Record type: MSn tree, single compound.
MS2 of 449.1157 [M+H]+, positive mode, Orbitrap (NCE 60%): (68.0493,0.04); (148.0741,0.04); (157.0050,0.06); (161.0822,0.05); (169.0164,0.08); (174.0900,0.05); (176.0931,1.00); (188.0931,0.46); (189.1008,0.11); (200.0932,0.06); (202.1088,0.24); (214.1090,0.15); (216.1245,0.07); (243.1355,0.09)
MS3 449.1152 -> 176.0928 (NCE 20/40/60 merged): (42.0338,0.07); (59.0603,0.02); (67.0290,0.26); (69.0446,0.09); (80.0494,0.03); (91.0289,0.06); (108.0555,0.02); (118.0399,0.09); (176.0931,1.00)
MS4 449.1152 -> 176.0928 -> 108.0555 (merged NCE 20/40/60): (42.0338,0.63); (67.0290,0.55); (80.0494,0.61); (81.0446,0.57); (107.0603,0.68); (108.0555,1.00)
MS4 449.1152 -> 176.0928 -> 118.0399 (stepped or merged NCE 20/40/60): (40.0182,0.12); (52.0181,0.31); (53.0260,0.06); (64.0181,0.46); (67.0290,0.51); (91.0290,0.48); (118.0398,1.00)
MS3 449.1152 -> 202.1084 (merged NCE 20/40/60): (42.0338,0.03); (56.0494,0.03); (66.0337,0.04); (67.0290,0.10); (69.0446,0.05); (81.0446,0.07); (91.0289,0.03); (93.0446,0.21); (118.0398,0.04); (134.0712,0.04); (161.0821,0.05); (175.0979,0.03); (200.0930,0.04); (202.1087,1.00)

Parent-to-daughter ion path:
C19H22ClN6O3S+ -(C11H12ClNO3S)-> C8H10N5+ -(C3H4N2)-> C5H6N3+
C19H22ClN6O3S+ -(C11H12ClNO3S)-> C8H10N5+ -(C2H6N2)-> C6H4N3+
C19H22ClN6O3S+ -(C9H10ClNO3S)-> C10H12N5+
formula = C19H21ClN6O3S
smiles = C1CN(S(=O)(=O)c2ccc(OC)c(Cl)c2)CCN1c1cc(-n2cccn2)nc(C)n1
